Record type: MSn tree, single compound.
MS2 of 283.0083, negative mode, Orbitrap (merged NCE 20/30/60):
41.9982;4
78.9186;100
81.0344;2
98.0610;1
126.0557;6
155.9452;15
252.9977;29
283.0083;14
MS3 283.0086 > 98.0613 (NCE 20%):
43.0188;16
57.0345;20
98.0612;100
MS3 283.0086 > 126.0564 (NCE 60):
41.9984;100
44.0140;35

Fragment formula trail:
C11H12BrN2O2- -(C6H4BrNO)-> C5H8NO-
C11H12BrN2O2- -(C5H4BrN)-> C6H8NO2-
- What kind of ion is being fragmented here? [M-H]-
- Predicted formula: C11H13BrN2O2
- Candidate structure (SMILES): O=C(NC1(CCO)CC1)c1ccncc1Br
